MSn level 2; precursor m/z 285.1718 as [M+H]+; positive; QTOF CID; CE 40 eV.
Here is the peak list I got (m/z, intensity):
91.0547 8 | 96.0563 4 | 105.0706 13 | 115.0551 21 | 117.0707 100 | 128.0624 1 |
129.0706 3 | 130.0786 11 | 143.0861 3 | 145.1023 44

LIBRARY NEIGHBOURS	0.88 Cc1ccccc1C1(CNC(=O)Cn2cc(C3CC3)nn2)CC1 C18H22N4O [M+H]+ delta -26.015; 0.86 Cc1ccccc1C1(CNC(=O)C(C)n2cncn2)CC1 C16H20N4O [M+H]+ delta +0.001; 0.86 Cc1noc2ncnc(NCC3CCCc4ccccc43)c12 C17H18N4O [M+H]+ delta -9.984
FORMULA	C16H20N4O
FRAGMENTS	145.1023 C11H13+; 143.0861 C11H11+; 130.0786 C10H10+; 117.0707 C9H9+; 115.0551 C9H7+; 105.0706 C8H9+; 96.0563 C4H6N3+; 91.0547 C7H7+
SMILES	c1cccc(C2(C(=O)NC(C)c3nc[nH]n3)CCC2)c1C
